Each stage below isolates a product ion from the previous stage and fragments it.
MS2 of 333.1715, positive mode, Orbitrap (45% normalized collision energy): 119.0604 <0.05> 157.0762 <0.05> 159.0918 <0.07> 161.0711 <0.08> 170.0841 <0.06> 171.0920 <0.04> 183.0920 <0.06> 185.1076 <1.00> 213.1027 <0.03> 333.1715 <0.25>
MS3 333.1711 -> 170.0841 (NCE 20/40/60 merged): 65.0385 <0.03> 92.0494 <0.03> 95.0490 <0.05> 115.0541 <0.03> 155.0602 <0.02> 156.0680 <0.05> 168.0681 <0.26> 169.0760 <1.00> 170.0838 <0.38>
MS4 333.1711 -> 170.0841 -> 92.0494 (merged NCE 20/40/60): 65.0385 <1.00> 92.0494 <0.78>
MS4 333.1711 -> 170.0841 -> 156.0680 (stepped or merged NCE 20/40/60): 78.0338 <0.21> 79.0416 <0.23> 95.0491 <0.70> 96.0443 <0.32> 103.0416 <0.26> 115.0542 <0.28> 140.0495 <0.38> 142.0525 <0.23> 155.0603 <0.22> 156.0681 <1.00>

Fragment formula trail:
C20H21N4O+ -(C9H11N2O)-> C11H10N2+ -(C5H4N)-> C6H6N+
C20H21N4O+ -(C9H11N2O)-> C11H10N2+ -(CH2)-> C10H8N2+
Question: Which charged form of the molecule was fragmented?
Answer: [M+H]+
Question: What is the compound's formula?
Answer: C20H20N4O
Question: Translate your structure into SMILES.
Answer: c1cccc2[nH]c(C3CCN(c4nc5cc(C)ccc5o4)CC3)nc12
